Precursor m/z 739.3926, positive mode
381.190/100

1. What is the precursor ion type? [2M+Na]+
2. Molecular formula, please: C19H26N4O3
3. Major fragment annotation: 381.190 C19H26N4NaO3+
4. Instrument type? Bruker timsTOF Pro 2
5. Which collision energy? 60 eV
6. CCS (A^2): 265.8
